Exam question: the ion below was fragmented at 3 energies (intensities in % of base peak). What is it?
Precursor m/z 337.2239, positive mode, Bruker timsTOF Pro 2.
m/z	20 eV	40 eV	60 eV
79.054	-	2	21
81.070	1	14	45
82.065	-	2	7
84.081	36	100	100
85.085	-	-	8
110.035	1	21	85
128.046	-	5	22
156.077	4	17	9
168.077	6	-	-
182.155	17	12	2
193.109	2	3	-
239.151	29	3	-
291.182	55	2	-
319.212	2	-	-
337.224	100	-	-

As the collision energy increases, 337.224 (C17H29N4O3+) gives way to 84.081 (C5H10N+) as the dominant ion.
1. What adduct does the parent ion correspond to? [M+H]+
2. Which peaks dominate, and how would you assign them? 291.182 C15H23N4O2+; 239.151 C11H19N4O2+; 182.155 C11H20NO+; 156.077 C6H10N3O2+; 128.046 C4H6N3O2+; 110.035 C4H4N3O+; 84.081 C5H10N+; 81.070 C6H9+
3. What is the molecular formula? C17H28N4O3
4. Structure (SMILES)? n1(C2CCN(C(=O)CCC(C)C)CC2)ncc(C(=O)OCC)c1N
